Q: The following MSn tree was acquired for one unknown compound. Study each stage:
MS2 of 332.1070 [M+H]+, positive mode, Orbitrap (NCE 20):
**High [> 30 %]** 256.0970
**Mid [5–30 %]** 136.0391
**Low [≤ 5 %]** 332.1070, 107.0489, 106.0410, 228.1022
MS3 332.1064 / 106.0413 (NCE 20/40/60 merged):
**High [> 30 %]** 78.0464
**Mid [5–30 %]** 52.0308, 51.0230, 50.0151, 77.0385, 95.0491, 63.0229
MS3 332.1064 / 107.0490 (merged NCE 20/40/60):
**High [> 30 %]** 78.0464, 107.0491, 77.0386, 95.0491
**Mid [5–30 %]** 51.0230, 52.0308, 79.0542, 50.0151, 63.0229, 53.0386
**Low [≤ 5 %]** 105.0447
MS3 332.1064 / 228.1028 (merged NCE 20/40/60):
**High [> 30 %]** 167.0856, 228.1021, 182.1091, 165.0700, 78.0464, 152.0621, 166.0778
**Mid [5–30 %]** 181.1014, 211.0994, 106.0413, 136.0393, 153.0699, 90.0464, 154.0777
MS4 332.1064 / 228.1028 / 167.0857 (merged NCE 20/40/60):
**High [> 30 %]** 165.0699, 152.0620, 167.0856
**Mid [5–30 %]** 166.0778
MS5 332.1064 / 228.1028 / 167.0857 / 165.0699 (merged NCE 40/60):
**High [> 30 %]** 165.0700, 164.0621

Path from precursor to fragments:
C16H18N3O3S+, minus C9H12N3O2S gives C7H6O+
C16H18N3O3S+, minus C9H11N3O2S gives C7H7O+
C16H18N3O3S+, minus C2H4N2OS gives C14H14NO2+, minus CH3NO2 gives C13H11+, minus H2 gives C13H9+
Question: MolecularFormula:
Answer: C16H17N3O3S
Question: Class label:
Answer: Benzenoids > Benzene and substituted derivatives > Nitrobenzenes
Question: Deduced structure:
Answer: c1cc(CCSC(=N)N)ccc1OCc1ccc([N+](=O)[O-])cc1
